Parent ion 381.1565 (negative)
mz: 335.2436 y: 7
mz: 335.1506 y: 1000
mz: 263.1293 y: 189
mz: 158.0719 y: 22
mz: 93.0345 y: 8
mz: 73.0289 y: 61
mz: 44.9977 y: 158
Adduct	[M+HCOO]-
Candidate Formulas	C15H25FO7 (-0.4 ppm), C11H24N6O4S (+1.0 ppm), C19H20N4O2 (-1.0 ppm), C10H22FN8O2P (-1.3 ppm); 21 CHNOPSFCl formulas within 5 ppm
Formula	C19H20N4O2
Neutral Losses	CH2O2 (formic acid from the adduct) to 335.1506
Smiles	CC(Oc1ccccc1)C(=O)NCc1cc(-c2ccncc2)nn1C
Instrument	Orbitrap ID-X
Collision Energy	NCE 15%
